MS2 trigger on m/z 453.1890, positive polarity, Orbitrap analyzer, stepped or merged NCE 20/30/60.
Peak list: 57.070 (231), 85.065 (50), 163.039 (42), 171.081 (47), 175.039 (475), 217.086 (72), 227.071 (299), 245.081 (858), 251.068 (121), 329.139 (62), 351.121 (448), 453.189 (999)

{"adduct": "[M+Na]+", "formula": "C24H30O7", "precursor_ion": "C24H30NaO7+", "fragments": "351.121 C19H20NaO5+; 245.081 C14H13O4+; 227.071 C14H11O3+; 175.039 C10H7O3+; 57.070 C4H9+", "np_class": "Shikimates and Phenylpropanoids / Coumarins / Pyranocoumarins", "smiles": "c1cc2ccc3c(c2oc1=O)C(OC(=O)CC(C)C)C(OC(=O)CC(C)C)C(C)(C)O3"}
